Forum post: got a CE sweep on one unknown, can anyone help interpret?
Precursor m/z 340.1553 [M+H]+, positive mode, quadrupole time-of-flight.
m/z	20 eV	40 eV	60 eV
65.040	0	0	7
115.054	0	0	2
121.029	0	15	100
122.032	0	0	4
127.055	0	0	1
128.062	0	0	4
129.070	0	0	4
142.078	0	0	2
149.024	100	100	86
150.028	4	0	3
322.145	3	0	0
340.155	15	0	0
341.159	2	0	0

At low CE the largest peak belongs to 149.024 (C8H5O3+); by high CE, 121.029 (C7H5O2+) is largest.
Question: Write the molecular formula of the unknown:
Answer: C20H21NO4
Question: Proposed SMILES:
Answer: c1(C(=O)N2CCC(c3ccccc3CO)CC2)ccc2c(c1)OCO2
Question: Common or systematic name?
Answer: {2-[1-(1,3-dioxaindane-5-carbonyl)piperidin-4-yl]phenyl}methanol
